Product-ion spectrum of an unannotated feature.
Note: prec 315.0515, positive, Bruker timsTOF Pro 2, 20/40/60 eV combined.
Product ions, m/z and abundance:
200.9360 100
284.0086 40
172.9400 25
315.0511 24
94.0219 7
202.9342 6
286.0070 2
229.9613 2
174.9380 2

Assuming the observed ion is [M+H]+, M is 315.0515 - 1.0073 = 314.0442 Da.
The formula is C13H16BrFN2O (+3.9 ppm, RDBE 6).
Annotated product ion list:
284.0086 C12H12BrFNO+, loss of methylamine (CH5N)
200.9360 C7H3BrFO+, loss of C6H14N2
172.9400 C6H3BrF+, loss of C7H14N2O
94.0219 C6H3F+, loss of C7H14BrN2O
Putative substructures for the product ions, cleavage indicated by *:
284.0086 *C1CCCN(C(=O)c2cc(Br)ccc2F)C1
200.9360 *C(=O)c1cc(Br)ccc1F
172.9400 *c1cc(Br)ccc1F
94.0219 *c1ccc(F)c(*)c1
Note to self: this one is CNC1CCCN(C(=O)c2cc(Br)ccc2F)C1, C13H16BrFN2O.
